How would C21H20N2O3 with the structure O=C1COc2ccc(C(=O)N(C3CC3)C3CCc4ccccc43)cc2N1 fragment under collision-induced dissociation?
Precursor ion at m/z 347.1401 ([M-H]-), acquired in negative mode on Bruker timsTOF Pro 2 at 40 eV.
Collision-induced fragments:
m/z:119.0382 int:21 label:C7H5NO-
m/z:147.0326 int:100 label:C8H5NO2-
m/z:175.0272 int:9 label:C9H5NO3-
m/z:201.0653 int:8 label:C11H9N2O2-
m/z:203.0826 int:10 label:C11H11N2O2-
m/z:231.0778 int:14 label:C12H11N2O3-
m/z:319.1465 int:19 label:C20H19N2O2-
m/z:347.1414 int:15 label:C21H19N2O3-
CCS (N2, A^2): 191.0
